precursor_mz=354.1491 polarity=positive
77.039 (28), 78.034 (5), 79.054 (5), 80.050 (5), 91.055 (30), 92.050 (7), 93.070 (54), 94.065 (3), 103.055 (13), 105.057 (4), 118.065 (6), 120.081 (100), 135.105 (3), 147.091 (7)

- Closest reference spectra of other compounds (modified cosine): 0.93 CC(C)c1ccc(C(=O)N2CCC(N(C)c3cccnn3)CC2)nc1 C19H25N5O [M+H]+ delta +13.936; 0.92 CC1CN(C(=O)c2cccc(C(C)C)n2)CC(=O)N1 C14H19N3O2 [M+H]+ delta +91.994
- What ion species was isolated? [M+H]+
- Monoisotopic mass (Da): 353.1409
- Formulas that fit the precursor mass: C13H21F6NO3 (-2.1 ppm), C16H23N3O4S (+2.5 ppm), C13H24F5NO2S (-8.4 ppm); 65 CHNOPSFCl formulas within 10 ppm
- Which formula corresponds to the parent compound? C16H23N3O4S
- Peak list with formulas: 147.091 C9H11N2+; 120.081 C8H10N+; 118.065 C8H8N+; 103.055 C8H7+; 91.055 C7H7+
- What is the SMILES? CNC(=O)CC1CS(=O)(=O)CCN1C(=O)c1ccc(C(C)C)cn1
- Which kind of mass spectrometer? Bruker timsTOF Pro 2
- Collision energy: 60 eV
- CCS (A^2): 185.8
